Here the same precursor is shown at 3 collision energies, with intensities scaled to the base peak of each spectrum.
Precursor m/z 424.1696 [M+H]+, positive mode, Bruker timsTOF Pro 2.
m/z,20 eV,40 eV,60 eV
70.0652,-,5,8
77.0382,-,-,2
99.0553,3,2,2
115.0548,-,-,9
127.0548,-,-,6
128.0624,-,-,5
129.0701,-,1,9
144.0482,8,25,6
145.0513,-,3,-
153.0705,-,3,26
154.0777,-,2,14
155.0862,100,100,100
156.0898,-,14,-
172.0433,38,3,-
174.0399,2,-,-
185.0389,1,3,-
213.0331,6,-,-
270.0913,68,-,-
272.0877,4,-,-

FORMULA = C23H25N3O3S
NAME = N-cyclopropyl-2-({[(5-methyl-1,2-oxazol-3-yl)carbamoyl]methyl}sulfanyl)-N-[1-(naphthalen-1-yl)ethyl]acetamide
SMILES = Cc1cc(NC(=O)CSCC(=O)N(C2CC2)C(C)c2cccc3ccccc23)no1
